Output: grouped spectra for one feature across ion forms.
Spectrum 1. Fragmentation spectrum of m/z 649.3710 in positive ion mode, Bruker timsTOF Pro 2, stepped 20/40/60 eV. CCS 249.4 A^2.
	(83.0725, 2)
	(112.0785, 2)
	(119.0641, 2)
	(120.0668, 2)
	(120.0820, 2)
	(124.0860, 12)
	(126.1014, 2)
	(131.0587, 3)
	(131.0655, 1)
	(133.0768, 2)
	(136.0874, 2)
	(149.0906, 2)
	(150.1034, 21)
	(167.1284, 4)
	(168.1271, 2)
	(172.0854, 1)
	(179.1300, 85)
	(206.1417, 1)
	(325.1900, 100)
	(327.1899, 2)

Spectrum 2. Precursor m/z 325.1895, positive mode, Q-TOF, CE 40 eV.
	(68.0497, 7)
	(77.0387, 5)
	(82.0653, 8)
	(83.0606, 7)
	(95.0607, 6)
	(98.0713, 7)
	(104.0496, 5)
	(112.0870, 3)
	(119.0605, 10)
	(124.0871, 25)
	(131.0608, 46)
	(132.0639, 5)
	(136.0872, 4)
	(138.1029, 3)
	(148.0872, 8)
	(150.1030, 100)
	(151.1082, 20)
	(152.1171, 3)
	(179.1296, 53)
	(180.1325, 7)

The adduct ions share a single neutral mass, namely 324.1819 from 649.3710 as [2M+H]+; 324.1822 from 325.1895 as [M+H]+.
formula: C16H20N8
fragments: from the [M+H]+ precursor, 179.1296 C9H15N4+, 150.1030 C8H12N3+, 131.0608 C8H7N2+, 124.0871 C6H10N3+, 119.0605 C7H7N2+
smiles: CCc1nc2n(n1)CC(NCc1nnnn1-c1ccccc1)CC2
name: 2-ethyl-N-[(1-phenyl-1H-1,2,3,4-tetrazol-5-yl)methyl]-5H,6H,7H,8H-[1,2,4]triazolo[1,5-a]pyridin-6-amine
